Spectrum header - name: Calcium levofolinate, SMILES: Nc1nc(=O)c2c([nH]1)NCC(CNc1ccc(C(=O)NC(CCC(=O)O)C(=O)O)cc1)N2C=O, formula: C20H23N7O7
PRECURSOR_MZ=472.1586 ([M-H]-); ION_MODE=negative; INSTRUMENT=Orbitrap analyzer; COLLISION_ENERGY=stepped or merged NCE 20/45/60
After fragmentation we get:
strong (>30%): 128.0346 186.0275 228.1244 272.1139 315.1200 357.1669 472.1564
medium (5-30%): 68.0248 92.0500 95.0358 102.0555 121.0512 138.0414 177.1023 271.1303 343.1149
